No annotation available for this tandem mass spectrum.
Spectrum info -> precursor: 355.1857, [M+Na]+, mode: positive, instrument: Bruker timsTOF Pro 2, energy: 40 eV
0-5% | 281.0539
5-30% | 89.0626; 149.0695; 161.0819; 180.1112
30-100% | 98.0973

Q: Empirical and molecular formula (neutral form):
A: C16H24N6O2
Q: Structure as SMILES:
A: CCCn1cc(NC(=O)N2CCCCCC2c2noc(C)n2)cn1
